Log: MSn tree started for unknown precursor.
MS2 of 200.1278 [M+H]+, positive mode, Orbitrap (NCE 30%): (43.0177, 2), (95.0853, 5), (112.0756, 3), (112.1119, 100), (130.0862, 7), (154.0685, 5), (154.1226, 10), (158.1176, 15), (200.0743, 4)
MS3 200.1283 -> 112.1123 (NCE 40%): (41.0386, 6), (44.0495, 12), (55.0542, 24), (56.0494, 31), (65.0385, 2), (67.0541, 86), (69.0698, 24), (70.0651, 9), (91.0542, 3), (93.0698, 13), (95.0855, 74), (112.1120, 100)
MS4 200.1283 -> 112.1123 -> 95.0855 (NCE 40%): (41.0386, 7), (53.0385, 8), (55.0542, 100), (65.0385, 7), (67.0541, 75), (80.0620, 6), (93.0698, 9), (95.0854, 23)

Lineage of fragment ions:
C10H18NO3+ -(C3H4O3)-> C7H14N+ -(H3N)-> C7H11+
1. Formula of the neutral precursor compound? C10H17NO3
2. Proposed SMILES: C(C)(=O)NC1(C(=O)O)CCCCCC1
